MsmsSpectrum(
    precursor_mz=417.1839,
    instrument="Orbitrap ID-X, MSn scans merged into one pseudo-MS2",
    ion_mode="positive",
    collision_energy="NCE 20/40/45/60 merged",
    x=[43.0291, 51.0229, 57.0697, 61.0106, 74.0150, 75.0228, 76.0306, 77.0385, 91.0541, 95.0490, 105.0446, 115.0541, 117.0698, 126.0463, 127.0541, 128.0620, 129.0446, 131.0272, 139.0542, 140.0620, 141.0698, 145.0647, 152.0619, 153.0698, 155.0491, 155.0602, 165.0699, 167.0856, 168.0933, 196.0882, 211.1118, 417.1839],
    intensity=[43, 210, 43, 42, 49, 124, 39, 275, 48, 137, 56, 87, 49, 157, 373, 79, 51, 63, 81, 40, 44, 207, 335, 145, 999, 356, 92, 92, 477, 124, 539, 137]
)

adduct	[M+H]+
neutral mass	416.1770
candidate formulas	C22H28N2O4S (-0.9 ppm), C15H34ClN4O3PS (-2.8 ppm), C23H29O5P (+3.3 ppm), C19H26F6O3 (-4.8 ppm); 74 CHNOPSFCl formulas within 5 ppm
formula	C22H28N2O4S
smiles	COCCOC(=O)C1=C(C)N=C2SC(C)C(=O)N2C1c1ccc(C(C)(C)C)cc1
